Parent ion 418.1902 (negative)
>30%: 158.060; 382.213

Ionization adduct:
[M+Cl]-
Possible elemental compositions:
C22H29N3O3 (-0.2 ppm), C20H31F2N3S (+0.3 ppm), C17H30ClN7O (+2.0 ppm), C16H30N7O2P (+2.4 ppm), C17H29F4N3O2 (+3.2 ppm); 21 CHNOPSFCl formulas within 5 ppm
Formula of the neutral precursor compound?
C22H29N3O3
Peak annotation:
382.213 C22H28N3O3-, 158.060 C10H8NO-
Which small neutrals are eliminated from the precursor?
ClH (hydrogen chloride) to 382.213
Compute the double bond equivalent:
10
In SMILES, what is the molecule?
O=C(Cn1ccc(=O)c2ccccc21)NCC1(N2CCOCC2)CCCCC1
MS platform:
Orbitrap ID-X
Collision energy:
30% (normalized)
